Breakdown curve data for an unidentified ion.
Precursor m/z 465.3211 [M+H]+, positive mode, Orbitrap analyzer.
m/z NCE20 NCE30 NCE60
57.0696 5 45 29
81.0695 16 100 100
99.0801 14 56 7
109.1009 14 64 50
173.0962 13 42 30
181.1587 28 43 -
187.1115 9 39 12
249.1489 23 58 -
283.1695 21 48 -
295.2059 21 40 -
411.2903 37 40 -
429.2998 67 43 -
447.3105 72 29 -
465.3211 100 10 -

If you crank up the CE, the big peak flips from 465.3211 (C27H45O6+) to 81.0695 (C6H9+).
formula	C27H44O6
smiles	CC(C)CCC(O)C(C)(O)C1CCC2(O)C3=CC(=O)C4CC(O)C(O)CC4(C)C3CCC12C
name	Ponasterone A
